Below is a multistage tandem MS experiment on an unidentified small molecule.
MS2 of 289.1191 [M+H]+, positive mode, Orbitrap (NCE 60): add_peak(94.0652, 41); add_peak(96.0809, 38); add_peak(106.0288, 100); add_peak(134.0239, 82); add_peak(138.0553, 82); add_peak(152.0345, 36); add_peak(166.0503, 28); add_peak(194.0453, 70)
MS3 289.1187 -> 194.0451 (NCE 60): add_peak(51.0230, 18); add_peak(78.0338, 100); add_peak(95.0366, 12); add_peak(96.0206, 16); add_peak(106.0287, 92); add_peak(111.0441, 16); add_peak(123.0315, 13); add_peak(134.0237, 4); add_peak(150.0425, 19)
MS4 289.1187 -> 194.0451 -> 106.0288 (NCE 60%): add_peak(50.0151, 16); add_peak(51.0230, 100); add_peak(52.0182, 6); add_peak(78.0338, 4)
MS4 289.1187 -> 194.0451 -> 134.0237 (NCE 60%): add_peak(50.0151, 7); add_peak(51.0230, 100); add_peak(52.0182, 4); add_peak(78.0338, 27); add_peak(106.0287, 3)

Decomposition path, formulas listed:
C15H17N2O4+ -(C6H9N)-> C9H8NO4+ -(C3H4O3)-> C6H4NO+
C15H17N2O4+ -(C6H9N)-> C9H8NO4+ -(C2H4O2)-> C7H4NO2+
{"formula": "C15H16N2O4", "smiles": "CC=C1CC2C(=O)Nc3cc(O)c(OC)cc3C(=O)N2C1", "name": "Oxotomaymycin"}
